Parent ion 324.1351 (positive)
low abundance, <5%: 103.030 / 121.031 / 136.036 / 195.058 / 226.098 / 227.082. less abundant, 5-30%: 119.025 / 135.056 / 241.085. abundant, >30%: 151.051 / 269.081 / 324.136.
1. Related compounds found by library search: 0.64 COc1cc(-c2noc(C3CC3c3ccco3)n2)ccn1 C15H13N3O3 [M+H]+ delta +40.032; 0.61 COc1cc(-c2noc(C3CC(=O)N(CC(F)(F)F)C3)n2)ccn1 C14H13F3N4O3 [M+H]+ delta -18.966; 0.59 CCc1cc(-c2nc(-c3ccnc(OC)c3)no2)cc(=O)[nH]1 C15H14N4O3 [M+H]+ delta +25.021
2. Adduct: [M+H]+
3. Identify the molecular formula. C18H17N3O3
4. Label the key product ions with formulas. 269.081 C14H11N3O3+, 135.056 C7H7N2O+
5. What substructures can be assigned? methoxy; benzene ring; pyridine
6. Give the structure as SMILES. COc1cc(-c2noc(-c3ccccc3OCC3CC3)n2)ccn1
7. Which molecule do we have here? 4-{5-[2-(cyclopropylmethoxy)phenyl]-1,2,4-oxadiazol-3-yl}-2-methoxypyridine
8. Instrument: Bruker timsTOF Pro 2
9. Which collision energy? stepped 20/40/60 eV
10. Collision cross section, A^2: 180.4
